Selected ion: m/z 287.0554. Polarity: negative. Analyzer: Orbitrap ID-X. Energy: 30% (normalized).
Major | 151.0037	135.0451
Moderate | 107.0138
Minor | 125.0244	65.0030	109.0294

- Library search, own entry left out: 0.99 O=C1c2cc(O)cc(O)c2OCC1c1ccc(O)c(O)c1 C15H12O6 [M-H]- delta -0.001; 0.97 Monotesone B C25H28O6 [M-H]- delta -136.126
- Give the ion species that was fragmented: [M-H]-
- Neutral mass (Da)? 288.0634
- Which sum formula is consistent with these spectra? C15H12O6
- Deduce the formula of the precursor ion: C15H11O6-
- Biosynthetic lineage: Shikimates and Phenylpropanoids / Flavonoids / Flavanones
- What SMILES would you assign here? O=C1CC(c2ccc(O)c(O)c2)Oc2cc(O)cc(O)c21
- What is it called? Eriodictyol
